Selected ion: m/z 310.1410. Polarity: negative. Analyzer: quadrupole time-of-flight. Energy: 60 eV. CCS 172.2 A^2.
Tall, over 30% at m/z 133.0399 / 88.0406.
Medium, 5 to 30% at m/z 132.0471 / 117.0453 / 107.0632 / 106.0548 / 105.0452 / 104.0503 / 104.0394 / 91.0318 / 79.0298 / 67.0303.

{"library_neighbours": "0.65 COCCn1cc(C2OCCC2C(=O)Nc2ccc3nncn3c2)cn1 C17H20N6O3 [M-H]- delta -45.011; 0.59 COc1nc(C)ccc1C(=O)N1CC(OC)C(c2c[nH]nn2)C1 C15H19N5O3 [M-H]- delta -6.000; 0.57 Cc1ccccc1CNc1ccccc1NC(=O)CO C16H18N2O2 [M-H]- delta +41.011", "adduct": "[M-H]-", "formula": "C14H21N3O5", "precursor_ion": "C14H20N3O5-", "smiles": "COCCn1cc(C2OCCC2C(=O)NC(C)C(=O)O)cn1"}
